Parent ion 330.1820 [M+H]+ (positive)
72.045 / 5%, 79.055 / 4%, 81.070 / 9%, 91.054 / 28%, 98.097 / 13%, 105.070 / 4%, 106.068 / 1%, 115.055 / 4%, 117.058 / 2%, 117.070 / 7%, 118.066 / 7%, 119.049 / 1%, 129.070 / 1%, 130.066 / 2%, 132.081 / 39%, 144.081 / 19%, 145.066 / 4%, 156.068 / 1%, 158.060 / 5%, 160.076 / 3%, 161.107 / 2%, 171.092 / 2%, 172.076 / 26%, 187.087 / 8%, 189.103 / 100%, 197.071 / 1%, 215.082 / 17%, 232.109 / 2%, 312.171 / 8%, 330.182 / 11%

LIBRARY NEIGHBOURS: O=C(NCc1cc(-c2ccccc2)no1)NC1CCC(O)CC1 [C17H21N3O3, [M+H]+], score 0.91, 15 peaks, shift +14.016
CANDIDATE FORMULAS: C11H29ClN5O2P (0.0 ppm), C18H23N3O3 (+2.4 ppm), C17H28ClNO3 (-3.2 ppm); 36 CHNOPSFCl formulas within 10 ppm
FORMULA: C18H23N3O3
FRAGMENTS: 189.103 C11H13N2O+, 132.081 C9H10N+, 91.054 C7H7+
SMILES: c1cc(-c2cc(CNC(=O)NC3CCC(O)CC3)on2)ccc1C
INSTRUMENT: Bruker timsTOF Pro 2
COLLISION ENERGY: 20/40/60 eV combined
CCS: 190.3
